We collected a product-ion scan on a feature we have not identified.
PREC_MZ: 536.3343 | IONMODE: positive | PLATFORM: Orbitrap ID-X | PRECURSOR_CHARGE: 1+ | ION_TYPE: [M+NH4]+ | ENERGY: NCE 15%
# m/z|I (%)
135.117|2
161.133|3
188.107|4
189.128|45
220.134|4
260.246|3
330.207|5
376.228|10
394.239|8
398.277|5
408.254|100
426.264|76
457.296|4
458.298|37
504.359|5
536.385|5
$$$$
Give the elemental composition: C28H42N2O7. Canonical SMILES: COC1CCC=C(C)C(=O)Nc2cc(O)cc(c2)CC(C)CC(OC)C(O)C(C)C=C(C)C1OC(N)=O.
